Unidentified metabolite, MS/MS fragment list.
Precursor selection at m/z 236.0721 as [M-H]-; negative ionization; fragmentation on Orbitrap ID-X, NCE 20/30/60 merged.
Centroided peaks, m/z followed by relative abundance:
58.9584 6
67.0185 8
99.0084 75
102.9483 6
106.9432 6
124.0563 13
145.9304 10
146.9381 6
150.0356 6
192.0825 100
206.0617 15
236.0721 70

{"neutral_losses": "CH2O (formaldehyde) to 206.0617; CO2 (carbon dioxide) to 192.0825", "formula": "C12H12FNO3", "smiles": "c1cc(F)c(C)cc1N1CC(C(=O)O)CC1=O"}
